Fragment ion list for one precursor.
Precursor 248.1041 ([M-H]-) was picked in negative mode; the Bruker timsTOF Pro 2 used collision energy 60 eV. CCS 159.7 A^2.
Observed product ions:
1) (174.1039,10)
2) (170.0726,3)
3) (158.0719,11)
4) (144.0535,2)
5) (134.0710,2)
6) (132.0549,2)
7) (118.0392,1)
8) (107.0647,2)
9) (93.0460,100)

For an [M-H]- ion, the uncharged species has mass 248.1041 + 1.0073 = 249.1114 Da.
Of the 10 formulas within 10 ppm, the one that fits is C12H15N3O3 (+0.1 ppm, RDBE 7).
My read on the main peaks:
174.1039 C10H12N3-, loss of C2H2O3
158.0719 C9H8N3-, loss of C3H6O3
93.0460 C5H5N2-, loss of C7H9NO3
Candidate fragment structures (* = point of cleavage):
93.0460 *c1ccnc(C)n1
Conclusion: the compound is Cc1nccc(C(=O)N2CCCCC2C(=O)O)n1, formula C12H15N3O3.
Remember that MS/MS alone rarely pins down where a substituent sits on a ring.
